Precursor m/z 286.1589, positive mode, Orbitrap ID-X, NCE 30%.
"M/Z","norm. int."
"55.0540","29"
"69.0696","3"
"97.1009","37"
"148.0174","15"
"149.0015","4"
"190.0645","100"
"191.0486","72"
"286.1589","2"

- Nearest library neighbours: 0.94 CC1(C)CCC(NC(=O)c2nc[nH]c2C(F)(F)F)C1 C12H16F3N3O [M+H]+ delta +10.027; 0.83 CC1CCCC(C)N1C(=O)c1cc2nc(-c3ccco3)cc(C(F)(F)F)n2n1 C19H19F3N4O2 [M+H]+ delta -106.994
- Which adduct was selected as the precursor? [M+H]+
- Formula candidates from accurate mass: C13H23N3O2S (+1.8 ppm), C10H24FN3O3S (-2.2 ppm), C12H25ClFNO3 (+3.2 ppm), C8H24ClN7S (+4.8 ppm); 10 CHNOPSFCl formulas within 5 ppm
- Formula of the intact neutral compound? C13H23N3O2S
- Formula, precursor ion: C13H24N3O2S+
- Tentative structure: CC(C)n1cnc(S(=O)(=O)NC2CCCC2(C)C)c1
